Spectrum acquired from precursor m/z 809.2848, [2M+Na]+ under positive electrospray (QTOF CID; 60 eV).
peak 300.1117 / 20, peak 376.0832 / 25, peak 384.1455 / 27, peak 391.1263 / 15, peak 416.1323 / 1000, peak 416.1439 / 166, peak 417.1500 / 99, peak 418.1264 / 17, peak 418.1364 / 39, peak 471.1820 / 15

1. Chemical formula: C17H23N5O4S
